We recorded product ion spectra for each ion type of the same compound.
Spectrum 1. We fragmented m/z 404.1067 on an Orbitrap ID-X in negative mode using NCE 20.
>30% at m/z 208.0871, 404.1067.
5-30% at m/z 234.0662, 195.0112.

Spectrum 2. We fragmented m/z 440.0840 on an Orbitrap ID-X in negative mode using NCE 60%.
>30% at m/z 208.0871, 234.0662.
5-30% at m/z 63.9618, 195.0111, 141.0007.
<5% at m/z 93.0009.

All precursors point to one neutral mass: 405.1140 from 404.1067 as [M-H]-; 405.1146 from 440.0840 as [M+Cl]-.
Q: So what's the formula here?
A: C22H19N3O3S
Q: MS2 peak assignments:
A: from the [M-H]- precursor, 234.0662 C14H8N3O-; 208.0871 C13H10N3-; 195.0112 C9H7O3S-
Q: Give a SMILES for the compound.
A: CCS(=O)(=O)c1ccccc1C(=O)Nc1ccccc1-c1nc2ccccc2[nH]1
